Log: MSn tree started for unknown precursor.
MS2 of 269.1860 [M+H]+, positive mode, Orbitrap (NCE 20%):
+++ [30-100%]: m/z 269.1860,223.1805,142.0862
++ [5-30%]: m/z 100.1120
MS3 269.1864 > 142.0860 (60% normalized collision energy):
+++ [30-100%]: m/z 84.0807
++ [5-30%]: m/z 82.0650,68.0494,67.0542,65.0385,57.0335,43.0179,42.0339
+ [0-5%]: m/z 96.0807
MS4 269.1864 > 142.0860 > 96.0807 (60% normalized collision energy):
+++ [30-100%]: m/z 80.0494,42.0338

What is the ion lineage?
C14H25N2O3+ -(C7H13NO)-> C7H12NO2+ -(CH2O2)-> C6H10N+
Predicted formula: C14H24N2O3
Structure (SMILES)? CC1CCN(C(=O)CN2CCCC2(C)C(=O)O)CC1
